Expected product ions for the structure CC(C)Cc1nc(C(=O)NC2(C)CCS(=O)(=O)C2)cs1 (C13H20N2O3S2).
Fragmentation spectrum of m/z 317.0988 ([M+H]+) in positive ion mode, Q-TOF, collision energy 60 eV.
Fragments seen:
168.0487 100%
99.0269 29%
140.0536 24%
84.9746 14%
83.9906 11%
150.0379 10%
82.0656 9%
98.0064 6%
